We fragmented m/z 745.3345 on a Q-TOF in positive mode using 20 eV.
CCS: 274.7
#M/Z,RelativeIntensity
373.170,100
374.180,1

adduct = [2M+H]+
formula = C19H24N4O2S
precursor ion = C38H49N8O4S2+
